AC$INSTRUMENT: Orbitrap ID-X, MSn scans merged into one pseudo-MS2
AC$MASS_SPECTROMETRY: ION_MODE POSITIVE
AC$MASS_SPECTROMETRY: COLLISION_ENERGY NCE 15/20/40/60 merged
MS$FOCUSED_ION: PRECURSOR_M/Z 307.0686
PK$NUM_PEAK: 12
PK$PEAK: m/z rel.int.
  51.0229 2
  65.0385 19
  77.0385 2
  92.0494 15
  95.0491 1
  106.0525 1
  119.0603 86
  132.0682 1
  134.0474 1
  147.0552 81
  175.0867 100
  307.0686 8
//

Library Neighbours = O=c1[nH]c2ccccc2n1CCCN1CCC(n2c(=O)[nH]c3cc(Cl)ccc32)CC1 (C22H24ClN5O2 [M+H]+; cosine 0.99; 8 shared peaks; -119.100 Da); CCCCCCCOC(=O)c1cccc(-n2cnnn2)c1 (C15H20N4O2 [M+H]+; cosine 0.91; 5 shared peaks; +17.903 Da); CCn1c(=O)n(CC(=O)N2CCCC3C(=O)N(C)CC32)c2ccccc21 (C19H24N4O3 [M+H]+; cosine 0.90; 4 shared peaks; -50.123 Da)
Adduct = [M+H]+
Candidate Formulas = C12H13ClF6 (+1.1 ppm), C13H14N4OS2 (+1.4 ppm), C18H8F2N2O (+2.8 ppm), C10H12F2N4O3S (+4.9 ppm); 41 CHNOPSFCl formulas within 5 ppm
Formula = C13H14N4OS2
Smiles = Cc1nnc(SCCCn2c(=O)[nH]c3ccccc32)s1
